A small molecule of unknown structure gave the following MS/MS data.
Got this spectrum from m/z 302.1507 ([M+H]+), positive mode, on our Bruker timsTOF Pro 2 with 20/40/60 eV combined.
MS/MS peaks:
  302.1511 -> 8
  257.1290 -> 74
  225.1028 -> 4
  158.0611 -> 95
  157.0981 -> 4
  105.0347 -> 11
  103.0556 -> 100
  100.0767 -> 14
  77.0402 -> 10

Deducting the [M+H]+ adduct from the precursor gives 302.1507 - 1.0073 = 301.1434 Da.
Candidates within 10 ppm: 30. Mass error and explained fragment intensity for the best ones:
C13H20FN3O4 -1.2 ppm, 69%
C8H21ClFN7O2 +1.6 ppm, 95%
C16H19N3O3 +2.6 ppm, 100%
C9H16FN9O2 +7.7 ppm, 100%
Tied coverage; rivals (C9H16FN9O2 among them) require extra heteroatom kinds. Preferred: C16H19N3O3, +2.6 ppm, RDBE 9.
Product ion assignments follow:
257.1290 C15H17N2O2+, loss of formamide (or NH3 + CO) (CH3NO)
225.1028 C14H13N2O+, loss of C2H7NO2
158.0611 C10H8NO+, loss of C6H12N2O2
100.0767 C5H10NO+, loss of C11H10N2O2
77.0402 C6H5+, loss of C10H15N3O3; phenyl
The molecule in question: (2S,4S)-4-methoxy-1-[(5-phenyl-1,3-oxazol-2-yl)methyl]pyrrolidine-2-carboxamide (C16H19N3O3), SMILES COC1CC(C(N)=O)N(Cc2ncc(-c3ccccc3)o2)C1.
